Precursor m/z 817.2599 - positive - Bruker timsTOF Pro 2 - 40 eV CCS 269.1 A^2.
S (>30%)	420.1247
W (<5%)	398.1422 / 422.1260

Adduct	[2M+Na]+
Formula	C22H23NO4S
Fragments	420.1247 C22H23NNaO4S+
